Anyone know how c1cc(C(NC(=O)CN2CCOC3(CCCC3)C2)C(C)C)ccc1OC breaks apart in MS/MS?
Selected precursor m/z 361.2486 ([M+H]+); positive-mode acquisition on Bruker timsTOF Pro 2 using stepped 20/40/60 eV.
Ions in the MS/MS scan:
TALL | 163.112 [C11H15O+], 121.065 [C8H9O+]
MEDIUM | 361.249 [C21H33N2O3+], 135.081 [C9H11O+], 91.055 [C7H7+]
Ion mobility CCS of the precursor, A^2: 195.0
